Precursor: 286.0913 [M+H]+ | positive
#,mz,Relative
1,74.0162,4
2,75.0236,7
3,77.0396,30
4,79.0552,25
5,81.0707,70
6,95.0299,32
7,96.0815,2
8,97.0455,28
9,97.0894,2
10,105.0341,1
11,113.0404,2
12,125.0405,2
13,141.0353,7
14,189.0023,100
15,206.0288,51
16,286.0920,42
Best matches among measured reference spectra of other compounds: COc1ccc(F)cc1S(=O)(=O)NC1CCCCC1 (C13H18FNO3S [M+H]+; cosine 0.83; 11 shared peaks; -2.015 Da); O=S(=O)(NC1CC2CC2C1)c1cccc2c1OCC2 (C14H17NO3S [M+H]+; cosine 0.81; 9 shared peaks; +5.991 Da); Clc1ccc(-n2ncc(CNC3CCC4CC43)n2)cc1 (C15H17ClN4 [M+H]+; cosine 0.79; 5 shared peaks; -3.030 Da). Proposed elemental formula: C13H16FNO3S. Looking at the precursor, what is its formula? C13H17FNO3S+. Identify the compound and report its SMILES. COc1c(F)cccc1S(=O)(=O)N1C2CCC1CC2. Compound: 7-(3-fluoro-2-methoxybenzenesulfonyl)-7-azabicyclo[2.2.1]heptane. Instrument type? Bruker timsTOF Pro 2. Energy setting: stepped 20/40/60 eV. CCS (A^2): 152.2.
